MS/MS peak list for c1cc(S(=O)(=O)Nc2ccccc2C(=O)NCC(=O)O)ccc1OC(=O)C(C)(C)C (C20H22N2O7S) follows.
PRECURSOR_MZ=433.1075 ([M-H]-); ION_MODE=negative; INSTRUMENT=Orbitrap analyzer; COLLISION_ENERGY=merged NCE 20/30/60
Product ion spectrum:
s, over 30%:
156.9962; 183.0688; 331.0378; 389.1164; 433.1055
m, 5 to 30%:
101.0604; 240.0903; 287.0484
